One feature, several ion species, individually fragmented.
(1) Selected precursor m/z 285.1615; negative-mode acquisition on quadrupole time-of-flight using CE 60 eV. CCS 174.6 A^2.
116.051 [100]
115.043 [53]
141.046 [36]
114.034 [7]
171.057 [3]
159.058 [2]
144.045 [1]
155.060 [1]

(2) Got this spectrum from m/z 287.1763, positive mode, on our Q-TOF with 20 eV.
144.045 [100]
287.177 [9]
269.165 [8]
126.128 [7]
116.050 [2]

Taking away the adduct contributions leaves 286.1688 from 285.1615 as [M-H]-; 286.1690 from 287.1763 as [M+H]+.
- Which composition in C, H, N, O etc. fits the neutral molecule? C17H22N2O2
- Product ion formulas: from the [M-H]- precursor, 141.046 C9H5N2-; 116.051 C8H6N-; 115.043 C8H5N-; 114.034 C8H4N-
- Give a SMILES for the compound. O=C(NCC(O)C1CCCCC1)c1cccc2[nH]ccc12
